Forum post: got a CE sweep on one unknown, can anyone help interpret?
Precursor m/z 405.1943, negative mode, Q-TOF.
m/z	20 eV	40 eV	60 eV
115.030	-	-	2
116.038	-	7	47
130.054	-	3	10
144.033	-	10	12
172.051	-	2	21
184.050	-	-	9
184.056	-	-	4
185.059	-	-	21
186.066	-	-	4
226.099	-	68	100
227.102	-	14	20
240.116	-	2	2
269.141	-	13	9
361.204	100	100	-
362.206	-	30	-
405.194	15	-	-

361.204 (C22H25N4O-) is most intense at low collision energy but is overtaken by 226.099 (C13H12N3O-) at high collision energy.
ADDUCT: [M-H]-
FRAGMENTS: 361.204 C22H25N4O-; 269.141 C15H17N4O-; 226.099 C13H12N3O-; 172.051 C9H6N3O-; 144.033 C8H4N2O-; 116.038 C7H4N2-
FORMULA: C23H26N4O3
SMILES: CN(Cc1ccccc1)CC1CCN(C(=O)c2ccc3[nH]nc(C(=O)O)c3c2)CC1
